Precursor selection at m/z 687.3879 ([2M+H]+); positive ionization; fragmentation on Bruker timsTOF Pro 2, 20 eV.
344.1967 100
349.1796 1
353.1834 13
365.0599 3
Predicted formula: C19H25N3O3. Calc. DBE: 9.
